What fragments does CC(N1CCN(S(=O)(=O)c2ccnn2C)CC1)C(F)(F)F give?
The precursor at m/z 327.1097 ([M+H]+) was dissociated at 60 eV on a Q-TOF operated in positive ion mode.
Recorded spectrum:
90.072, 4
98.085, 3
113.108, 9
120.063, 7
140.069, 100
